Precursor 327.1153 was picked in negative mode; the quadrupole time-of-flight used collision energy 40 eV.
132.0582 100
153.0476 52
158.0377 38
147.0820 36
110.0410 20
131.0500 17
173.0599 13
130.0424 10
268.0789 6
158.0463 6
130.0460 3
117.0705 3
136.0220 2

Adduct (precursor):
[M-H]-
Formula:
C18H17FN2O3
Note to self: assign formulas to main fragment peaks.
173.0599 C11H9O2-; 158.0377 C10H6O2-; 153.0476 C7H6FN2O-; 147.0820 C10H11O-; 132.0582 C9H8O-; 131.0500 C9H7O-; 130.0424 C9H6O-; 110.0410 C6H5FN-
Canonical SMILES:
COc1cccc(C2CC2C(=O)Nc2ccc(F)c(C(N)=O)c2)c1
